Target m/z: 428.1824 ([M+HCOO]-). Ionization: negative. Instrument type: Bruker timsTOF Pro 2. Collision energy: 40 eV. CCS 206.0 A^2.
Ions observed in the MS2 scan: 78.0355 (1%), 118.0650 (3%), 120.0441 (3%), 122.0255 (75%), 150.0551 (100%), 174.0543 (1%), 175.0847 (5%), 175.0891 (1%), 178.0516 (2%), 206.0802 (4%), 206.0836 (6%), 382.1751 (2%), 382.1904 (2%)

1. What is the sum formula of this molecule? C21H25N3O4
2. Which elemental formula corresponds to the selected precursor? C22H26N3O6-
3. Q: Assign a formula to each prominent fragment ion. 206.0836 C11H12NO3-; 150.0551 C8H8NO2-; 122.0255 C6H4NO2-
4. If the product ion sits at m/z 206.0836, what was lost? C11H14N2O3
5. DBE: 11
6. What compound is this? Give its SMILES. CNC(=O)c1ccc(CN(C)C(C)C(=O)Nc2ccc3c(c2)OCCO3)cc1
7. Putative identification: 4-[({1-[(2,3-dihydro-1,4-benzodioxin-6-yl)carbamoyl]ethyl}(methyl)amino)methyl]-N-methylbenzamide
